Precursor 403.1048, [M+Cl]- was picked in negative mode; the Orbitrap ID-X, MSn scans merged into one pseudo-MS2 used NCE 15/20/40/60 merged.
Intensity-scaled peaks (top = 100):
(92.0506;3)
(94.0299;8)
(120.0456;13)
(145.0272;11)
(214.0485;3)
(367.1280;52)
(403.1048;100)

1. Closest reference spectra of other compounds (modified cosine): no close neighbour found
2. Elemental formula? C18H19F3N2O3
3. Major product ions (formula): 367.1280 C18H18F3N2O3-; 145.0272 C7H4F3-; 120.0456 C7H6NO-
4. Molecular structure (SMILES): COCCn1cc(C(=O)NC(C)c2cccc(C(F)(F)F)c2)ccc1=O
